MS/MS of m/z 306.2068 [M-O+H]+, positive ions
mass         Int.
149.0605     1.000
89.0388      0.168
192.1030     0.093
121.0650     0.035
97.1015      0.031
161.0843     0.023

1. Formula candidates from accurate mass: C18H27NO4 (+1.3 ppm), C16H29F2NOS (+2.0 ppm), C18H28ClN3 (-8.5 ppm); 17 CHNOPSFCl formulas within 10 ppm
2. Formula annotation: C18H27NO4
3. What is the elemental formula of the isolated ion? C18H28NO3+
4. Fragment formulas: 192.1030 C11H14NO2+, 149.0605 C9H9O2+, 121.0650 C8H9O+, 89.0388 C7H5+
5. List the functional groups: amide; methoxy; benzene ring
6. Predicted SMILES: c1(OC)cc(OC)ccc1CN(C(=O)C1CCOC1)C(C)(C)C
7. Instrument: Bruker timsTOF Pro 2
8. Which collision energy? 40 eV
9. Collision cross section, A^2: 180.7
